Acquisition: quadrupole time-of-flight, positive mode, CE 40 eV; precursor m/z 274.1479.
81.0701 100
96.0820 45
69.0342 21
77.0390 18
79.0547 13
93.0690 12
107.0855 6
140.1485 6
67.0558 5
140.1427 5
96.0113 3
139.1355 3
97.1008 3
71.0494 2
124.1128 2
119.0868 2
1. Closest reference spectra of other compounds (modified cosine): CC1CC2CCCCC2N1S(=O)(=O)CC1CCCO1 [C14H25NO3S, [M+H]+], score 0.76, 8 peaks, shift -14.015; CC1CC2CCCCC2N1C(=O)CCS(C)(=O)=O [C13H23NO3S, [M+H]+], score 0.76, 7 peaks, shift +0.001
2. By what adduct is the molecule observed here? [M+H]+
3. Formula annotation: C13H23NO3S
4. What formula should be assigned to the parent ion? C13H24NO3S+
5. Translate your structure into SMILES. O=S(=O)(NC1CC1C1CCCCC1)C1CCOC1
